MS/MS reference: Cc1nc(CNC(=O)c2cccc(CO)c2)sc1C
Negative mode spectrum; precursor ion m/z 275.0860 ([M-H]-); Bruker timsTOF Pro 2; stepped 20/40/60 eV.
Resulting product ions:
strong (>30%): 112.023 150.056 275.086
medium (5-30%): 78.035 120.046
weak (<5%): 81.976 107.050 132.045
